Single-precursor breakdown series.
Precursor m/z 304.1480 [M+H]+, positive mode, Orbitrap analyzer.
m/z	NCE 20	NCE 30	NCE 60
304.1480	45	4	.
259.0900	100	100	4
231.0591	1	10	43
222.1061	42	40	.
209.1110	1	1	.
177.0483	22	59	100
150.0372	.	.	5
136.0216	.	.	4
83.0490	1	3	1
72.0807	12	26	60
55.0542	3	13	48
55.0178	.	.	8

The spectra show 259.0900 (C14H15N2OS+) as the strongest signal at low energy, with 177.0483 (C9H9N2S+) taking its place at high energy.
Q: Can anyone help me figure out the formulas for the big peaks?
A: 259.0900 C14H15N2OS+; 231.0591 C12H11N2OS+; 222.1061 C11H16N3S+; 177.0483 C9H9N2S+; 72.0807 C4H10N+; 55.0542 C4H7+
Q: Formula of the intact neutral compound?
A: C16H21N3OS
Q: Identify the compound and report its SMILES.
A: C1(C(=O)N(CCN(C)C)c2nc3ccccc3s2)CCC1
